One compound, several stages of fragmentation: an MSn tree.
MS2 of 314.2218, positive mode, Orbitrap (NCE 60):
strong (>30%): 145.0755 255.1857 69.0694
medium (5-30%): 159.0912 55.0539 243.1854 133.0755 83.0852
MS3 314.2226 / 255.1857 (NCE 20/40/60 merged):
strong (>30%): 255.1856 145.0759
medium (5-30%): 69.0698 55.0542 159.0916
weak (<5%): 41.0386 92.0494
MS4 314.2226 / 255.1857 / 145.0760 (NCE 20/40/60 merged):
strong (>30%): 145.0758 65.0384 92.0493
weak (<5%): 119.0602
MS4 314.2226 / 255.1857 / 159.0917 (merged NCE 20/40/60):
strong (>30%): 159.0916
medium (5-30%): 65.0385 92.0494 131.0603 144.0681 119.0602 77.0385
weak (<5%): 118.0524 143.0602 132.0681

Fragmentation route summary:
C19H28N3O+, minus C2H5NO gives C17H23N2+, minus C8H14 gives C9H9N2+
C19H28N3O+, minus C2H5NO gives C17H23N2+, minus C7H12 gives C10H11N2+
ADDUCT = [M+H]+
FORMULA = C19H27N3O
SMILES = CC(=O)NCCc1nc2ccccc2n1CCC1CCCCC1
